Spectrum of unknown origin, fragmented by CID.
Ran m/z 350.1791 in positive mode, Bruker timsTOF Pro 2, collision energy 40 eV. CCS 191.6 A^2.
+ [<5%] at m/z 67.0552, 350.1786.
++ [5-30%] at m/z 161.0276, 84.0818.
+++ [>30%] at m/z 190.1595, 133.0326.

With [M+H]+ as the ion type, we get M = 350.1791 - 1.0073 = 349.1718.
Q: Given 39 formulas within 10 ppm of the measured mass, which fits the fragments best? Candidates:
C19H25ClFN3 -0.8 ppm, 100%
C17H21F2N5O +1.2 ppm, 100%
C19H27NO3S +1.9 ppm, 100%
C20H20FN5 +4.4 ppm, 100%
In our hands C19H27NO3S and C20H20FN5 covered the product ions equally; we went with C19H27NO3S (+1.9 ppm, RDBE 7).
Key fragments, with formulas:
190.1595 C13H20N+, loss of C6H8O3S
161.0276 C6H9O3S+, loss of C13H19N
133.0326 C5H9O2S+, loss of C14H19NO
84.0818 C5H10N+, loss of C14H18O3S; tetrahydropyridinium (piperidine type)
Substructures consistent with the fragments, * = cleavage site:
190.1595 *N1CCC(c2cc(C)cc(C)c2)CC1
161.0276 *C(=O)C1CCS(=O)(=O)CC1
133.0326 *C1CCS(=O)(=O)CC1
84.0818 *C1CCN(*)CC1
The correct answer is 4-[4-(3,5-dimethylphenyl)piperidine-1-carbonyl]-1lambda6-thiane-1,1-dione, C19H27NO3S, SMILES Cc1cc(C)cc(C2CCN(C(=O)C3CCS(=O)(=O)CC3)CC2)c1.
